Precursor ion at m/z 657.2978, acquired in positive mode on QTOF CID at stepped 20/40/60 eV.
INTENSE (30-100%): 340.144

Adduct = [2M+Na]+
Formula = C17H20FN3O2
Precursor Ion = C34H40F2N6NaO4+
Rdbe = 9
